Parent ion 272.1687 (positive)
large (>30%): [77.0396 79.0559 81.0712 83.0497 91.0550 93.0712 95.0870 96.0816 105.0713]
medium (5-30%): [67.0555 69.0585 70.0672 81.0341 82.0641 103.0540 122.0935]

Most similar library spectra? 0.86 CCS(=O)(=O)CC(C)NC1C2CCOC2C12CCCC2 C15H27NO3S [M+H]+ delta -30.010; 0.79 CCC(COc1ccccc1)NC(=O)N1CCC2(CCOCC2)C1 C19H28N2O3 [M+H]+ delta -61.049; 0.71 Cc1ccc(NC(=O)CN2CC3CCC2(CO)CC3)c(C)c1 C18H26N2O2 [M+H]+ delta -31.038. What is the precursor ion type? [M+H]+. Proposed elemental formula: C14H25NO2S. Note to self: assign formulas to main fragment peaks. 105.0713 C8H9+, 96.0816 C6H10N+, 95.0870 C7H11+, 93.0712 C7H9+, 91.0550 C7H7+, 83.0497 C5H7O+, 81.0712 C6H9+, 77.0396 C6H5+. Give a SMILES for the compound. CC(CNC1C2CCOC2C12CCCC2)S(C)=O. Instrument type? Bruker timsTOF Pro 2. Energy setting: 60 eV.
